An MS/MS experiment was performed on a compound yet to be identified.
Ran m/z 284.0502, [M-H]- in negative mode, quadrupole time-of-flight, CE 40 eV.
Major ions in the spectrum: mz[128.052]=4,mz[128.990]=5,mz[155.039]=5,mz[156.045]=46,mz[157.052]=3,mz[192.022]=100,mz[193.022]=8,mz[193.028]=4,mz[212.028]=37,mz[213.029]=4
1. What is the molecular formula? C13H13ClFNO3
2. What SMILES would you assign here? O=C(O)CCNC(=O)C1CC1c1c(F)cccc1Cl
